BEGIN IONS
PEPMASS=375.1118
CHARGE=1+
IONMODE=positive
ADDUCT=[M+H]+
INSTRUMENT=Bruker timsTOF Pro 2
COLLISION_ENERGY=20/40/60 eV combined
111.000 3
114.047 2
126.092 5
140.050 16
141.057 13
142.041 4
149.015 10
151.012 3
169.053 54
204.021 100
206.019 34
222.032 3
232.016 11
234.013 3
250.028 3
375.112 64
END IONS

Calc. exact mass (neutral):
374.1033
Composition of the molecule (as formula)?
C19H19ClN2O4
Exercise: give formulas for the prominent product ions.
232.016 C12H7ClNO2+, 204.021 C11H7ClNO+, 141.057 C10H7N+, 140.050 C10H6N+, 126.092 C7H12NO+, 111.000 C6H4Cl+
Which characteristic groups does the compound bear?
amide, alcohol, benzene ring, pyridine, aryl chloride
Resolved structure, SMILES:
O=C(c1cc(Oc2ccccc2Cl)ccn1)N(C1CC1)C1COCC1O
